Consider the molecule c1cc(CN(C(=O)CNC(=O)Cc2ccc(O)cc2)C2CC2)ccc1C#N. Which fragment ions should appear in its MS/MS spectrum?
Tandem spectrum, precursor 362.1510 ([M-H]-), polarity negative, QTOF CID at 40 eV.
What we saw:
LESS ABUNDANT:
93.0358 [C6H5O-] 133.0389 [C7H5N2O-] 142.0286 [C9H4NO-] 158.0485 [C9H6N2O-] 190.0760 [C10H10N2O2-] 199.0516 [C11H7N2O2-]
ABUNDANT:
102.0353 [C7H4N-] 116.0516 [C8H6N-] 143.0607 [C9H7N2-] 171.0923 [C11H11N2-] 190.0510 [C10H8NO3-] 228.1116
CCS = 190.1
